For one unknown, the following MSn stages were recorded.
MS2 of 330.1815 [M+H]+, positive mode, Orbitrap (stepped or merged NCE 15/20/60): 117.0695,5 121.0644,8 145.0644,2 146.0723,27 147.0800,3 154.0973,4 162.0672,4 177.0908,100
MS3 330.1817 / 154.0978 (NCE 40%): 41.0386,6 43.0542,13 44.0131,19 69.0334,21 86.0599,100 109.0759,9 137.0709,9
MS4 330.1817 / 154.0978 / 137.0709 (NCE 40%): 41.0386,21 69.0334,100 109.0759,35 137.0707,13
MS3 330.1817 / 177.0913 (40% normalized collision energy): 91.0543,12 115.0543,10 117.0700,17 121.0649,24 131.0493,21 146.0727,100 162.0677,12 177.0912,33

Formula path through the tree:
C18H24N3O3+, minus C11H12O2 gives C7H12N3O+, minus H3N gives C7H9N2O+
C18H24N3O3+, minus C7H11N3O gives C11H13O2+
formula: C18H23N3O3
name: N-(5,6-dimethoxy-2,3-dihydro-1H-inden-1-yl)-4-(1H-pyrazol-1-yl)butanamide
smiles: COc1cc2c(cc1OC)C(NC(=O)CCCn1cccn1)CC2
